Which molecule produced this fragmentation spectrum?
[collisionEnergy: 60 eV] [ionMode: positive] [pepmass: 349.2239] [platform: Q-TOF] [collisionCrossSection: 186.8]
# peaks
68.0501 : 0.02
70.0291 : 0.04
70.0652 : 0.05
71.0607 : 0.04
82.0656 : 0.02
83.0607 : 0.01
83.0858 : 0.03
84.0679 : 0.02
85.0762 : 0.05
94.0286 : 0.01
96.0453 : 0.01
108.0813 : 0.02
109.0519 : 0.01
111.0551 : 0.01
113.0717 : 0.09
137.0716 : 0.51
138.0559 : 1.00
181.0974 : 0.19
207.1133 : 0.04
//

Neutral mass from [M+H]+: 349.2239 - 1.0073 = 348.2166 Da.
Searched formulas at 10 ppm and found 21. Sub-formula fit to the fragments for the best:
C11H28N10OS -0.6 ppm, 100%
C18H28N4O3 +1.4 ppm, 100%
C14H24N10O +9.1 ppm, 100%
Fragment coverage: C18H28N4O3 equals C14H24N10O. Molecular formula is C18H28N4O3 (+1.4 ppm, RDBE 7).
So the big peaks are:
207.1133 C11H15N2O2+, loss of C7H14N2O
181.0974 C9H13N2O2+, loss of C9H16N2O
138.0559 C7H8NO2+, loss of C11H21N3O
137.0716 C7H9N2O+, loss of C11H20N2O2
113.0717 C5H9N2O+, loss of C13H20N2O2
85.0762 C4H9N2+, loss of C14H20N2O3
70.0652 C4H8N+, loss of C14H21N3O3
Explained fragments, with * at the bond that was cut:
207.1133 *CCN(CC*)C(=O)c1cc(C(C)C)on1
138.0559 *C(=O)c1cc(C(C)C)on1
137.0716 *N(*)C(=O)NC1CCCCC1
85.0762 *N1CCN(*)CC1
The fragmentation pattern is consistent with CC(C)c1cc(C(=O)N2CCN(C(=O)NC3CCCCC3)CC2)no1, formula C18H28N4O3.
